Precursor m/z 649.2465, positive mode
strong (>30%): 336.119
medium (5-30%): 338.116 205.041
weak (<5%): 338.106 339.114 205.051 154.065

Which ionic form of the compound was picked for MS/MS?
[2M+Na]+
If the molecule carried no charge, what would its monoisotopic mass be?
313.1283
What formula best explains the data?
C14H23N3OS2
Give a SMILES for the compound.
CCC(NC(=O)N1CCSC(C)(C)C1)c1ncc(C)s1
Instrument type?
Bruker timsTOF Pro 2
Which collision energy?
60 eV
CCS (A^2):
255.6
